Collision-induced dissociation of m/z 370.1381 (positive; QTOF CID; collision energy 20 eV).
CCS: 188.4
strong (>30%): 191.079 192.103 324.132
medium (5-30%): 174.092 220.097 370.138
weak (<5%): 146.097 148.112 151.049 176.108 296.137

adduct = [M+H]+
neutral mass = 369.1300
precursor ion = C17H19F3N3O3+
fragments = 324.132 C16H17F3N3O+, 220.097 C12H14NO3+, 191.079 C8H10F3N2+
formula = C17H18F3N3O3
smiles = Cc1cn(C(C)(C)C(=O)Nc2cccc(CC(=O)O)c2)nc1C(F)(F)F
name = 2-(3-{2-methyl-2-[4-methyl-3-(trifluoromethyl)-1H-pyrazol-1-yl]propanamido}phenyl)acetic acid
